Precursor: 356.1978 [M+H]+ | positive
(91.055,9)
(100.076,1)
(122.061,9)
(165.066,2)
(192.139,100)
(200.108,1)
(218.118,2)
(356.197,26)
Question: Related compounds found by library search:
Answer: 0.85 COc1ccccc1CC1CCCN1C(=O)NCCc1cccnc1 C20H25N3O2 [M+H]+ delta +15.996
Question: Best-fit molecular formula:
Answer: C20H25N3O3
Question: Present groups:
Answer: methoxy, urea, benzene ring, pyridine
Question: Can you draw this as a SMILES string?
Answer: COc1ccc(CNC(=O)N(Cc2ccccc2)CC2CCCO2)cn1
Question: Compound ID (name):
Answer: 1-benzyl-3-[(6-methoxypyridin-3-yl)methyl]-1-[(oxolan-2-yl)methyl]urea
Question: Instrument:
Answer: Bruker timsTOF Pro 2
Question: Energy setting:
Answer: 20 eV
Question: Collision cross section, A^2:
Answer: 187.1
